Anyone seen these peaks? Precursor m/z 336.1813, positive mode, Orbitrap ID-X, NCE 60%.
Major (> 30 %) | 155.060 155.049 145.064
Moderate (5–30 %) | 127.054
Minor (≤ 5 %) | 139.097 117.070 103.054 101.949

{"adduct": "[M+H]+", "formula": "C19H21N5O", "groups": "amide; aniline nitrogen; benzene ring; piperazine", "smiles": "Cc1nnc(N2CCN(C(=O)c3cccc4ccccc34)CC2)n1C"}
